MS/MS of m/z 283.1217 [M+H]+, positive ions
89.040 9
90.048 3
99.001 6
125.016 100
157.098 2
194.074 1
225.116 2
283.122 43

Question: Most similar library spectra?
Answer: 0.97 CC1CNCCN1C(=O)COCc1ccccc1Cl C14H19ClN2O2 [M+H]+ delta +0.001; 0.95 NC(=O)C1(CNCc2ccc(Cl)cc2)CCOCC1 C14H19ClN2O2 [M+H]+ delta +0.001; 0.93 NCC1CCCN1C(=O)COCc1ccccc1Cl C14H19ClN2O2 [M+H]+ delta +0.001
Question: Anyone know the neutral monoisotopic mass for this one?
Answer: 282.1135
Question: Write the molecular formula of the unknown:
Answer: C14H19ClN2O2
Question: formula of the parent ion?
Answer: C14H20ClN2O2+
Question: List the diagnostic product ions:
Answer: 125.016 = chlorobenzyl
Question: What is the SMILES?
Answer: CN(C(=O)COCc1ccccc1Cl)C1CCNC1
Question: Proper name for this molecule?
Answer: 2-[(2-chlorophenyl)methoxy]-N-methyl-N-(pyrrolidin-3-yl)acetamide
Question: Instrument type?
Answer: Bruker timsTOF Pro 2
Question: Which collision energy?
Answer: 20/40/60 eV combined
Question: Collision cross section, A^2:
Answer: 164.3
